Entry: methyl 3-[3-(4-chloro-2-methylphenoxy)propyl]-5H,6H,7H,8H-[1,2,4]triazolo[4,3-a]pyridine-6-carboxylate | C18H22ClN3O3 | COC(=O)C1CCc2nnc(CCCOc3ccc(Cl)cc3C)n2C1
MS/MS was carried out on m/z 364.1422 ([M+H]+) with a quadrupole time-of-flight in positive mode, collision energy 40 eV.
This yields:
mass=136.087, ab=43 | mass=137.095, ab=45 | mass=162.103, ab=6 | mass=164.119, ab=28 | mass=180.078, ab=3 | mass=190.098, ab=5 | mass=195.101, ab=100 | mass=222.124, ab=21 | mass=364.143, ab=15
CCS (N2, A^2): 180.9
